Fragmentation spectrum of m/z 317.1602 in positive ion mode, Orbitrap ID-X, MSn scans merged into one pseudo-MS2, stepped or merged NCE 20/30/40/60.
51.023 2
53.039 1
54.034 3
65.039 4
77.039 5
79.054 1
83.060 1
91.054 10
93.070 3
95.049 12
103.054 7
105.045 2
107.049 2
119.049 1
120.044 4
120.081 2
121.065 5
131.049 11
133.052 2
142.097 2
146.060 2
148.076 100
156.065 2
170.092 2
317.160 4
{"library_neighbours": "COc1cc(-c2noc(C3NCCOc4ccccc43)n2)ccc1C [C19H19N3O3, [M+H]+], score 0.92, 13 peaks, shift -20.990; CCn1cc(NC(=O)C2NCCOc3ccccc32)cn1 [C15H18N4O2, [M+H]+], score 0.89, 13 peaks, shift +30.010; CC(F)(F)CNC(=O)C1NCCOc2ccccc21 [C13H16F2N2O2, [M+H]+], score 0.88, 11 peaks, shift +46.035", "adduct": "[M+H]+", "formula": "C16H20N4O3", "diagnostic_ions": "91.054 = benzyl/tropylium; 77.039 = phenyl", "smiles": "COCCn1cc(NC(=O)C2NCCOc3ccccc32)cn1"}
